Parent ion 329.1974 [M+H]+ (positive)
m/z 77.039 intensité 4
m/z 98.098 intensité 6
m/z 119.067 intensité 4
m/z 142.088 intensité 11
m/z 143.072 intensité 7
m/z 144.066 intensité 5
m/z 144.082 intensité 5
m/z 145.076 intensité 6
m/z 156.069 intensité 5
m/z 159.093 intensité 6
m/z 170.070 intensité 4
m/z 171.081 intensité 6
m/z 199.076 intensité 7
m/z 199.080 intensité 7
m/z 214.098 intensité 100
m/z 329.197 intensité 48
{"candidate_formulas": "C18H24N4O2 (+0.6 ppm), C15H28ClF3N2 (+2.5 ppm), C18H29FO2S (+8.8 ppm), C10H25FN6O5 (+9.4 ppm); 30 CHNOPSFCl formulas within 10 ppm", "formula": "C18H24N4O2", "fragments": "214.098 C12H12N3O+, 159.093 C10H11N2+, 142.088 C7H12NO2+", "name": "N-[1-(2,4-dimethylphenyl)-1H-pyrazol-4-yl]-4-hydroxy-4-methylpiperidine-1-carboxamide", "smiles": "Cc1ccc(-n2cc(NC(=O)N3CCC(C)(O)CC3)cn2)c(C)c1", "instrument": "Bruker timsTOF Pro 2", "collision_energy": "stepped 20/40/60 eV", "ccs": "190.5"}
